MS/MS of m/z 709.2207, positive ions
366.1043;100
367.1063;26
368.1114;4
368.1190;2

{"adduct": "[2M+Na]+", "neutral_mass": "343.1144", "formula": "C15H16F3N3O3", "instrument": "Bruker timsTOF Pro 2", "collision_energy": "20 eV", "ccs": "259.0"}
